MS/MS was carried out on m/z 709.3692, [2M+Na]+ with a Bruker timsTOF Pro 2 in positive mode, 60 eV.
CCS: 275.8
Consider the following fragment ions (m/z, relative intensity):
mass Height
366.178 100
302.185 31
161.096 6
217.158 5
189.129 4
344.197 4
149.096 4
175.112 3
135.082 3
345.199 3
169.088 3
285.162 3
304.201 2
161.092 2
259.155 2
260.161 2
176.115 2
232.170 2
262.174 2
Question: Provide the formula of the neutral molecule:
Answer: C19H25N3O3
Question: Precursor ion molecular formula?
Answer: C38H50N6NaO6+
Question: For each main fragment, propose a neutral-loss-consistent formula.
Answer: 366.178 C19H25N3NaO3+; 217.158 C15H21O+; 161.096 C11H13O+
Question: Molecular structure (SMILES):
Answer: CCOc1ccc(CCC2CCN(C(=O)c3noc(C)n3)CC2)cc1
Question: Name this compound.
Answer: 4-[2-(4-ethoxyphenyl)ethyl]-1-(5-methyl-1,2,4-oxadiazole-3-carbonyl)piperidine
